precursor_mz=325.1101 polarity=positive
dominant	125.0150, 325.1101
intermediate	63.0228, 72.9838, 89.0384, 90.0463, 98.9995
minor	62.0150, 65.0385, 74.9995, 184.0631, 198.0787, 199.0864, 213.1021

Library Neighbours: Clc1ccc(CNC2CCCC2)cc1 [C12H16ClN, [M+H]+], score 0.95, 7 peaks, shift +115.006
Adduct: [M+H]+
Neutral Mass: 324.1029
Formula: C19H17ClN2O
Diagnostic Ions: 125.0150 = chlorobenzyl
Smiles: Cc1ccc(-c2ccc(=O)n(Cc3ccccc3Cl)n2)c(C)c1
Instrument: Orbitrap ID-X, MSn scans merged into one pseudo-MS2
Collision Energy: NCE 20/30/40/60 merged
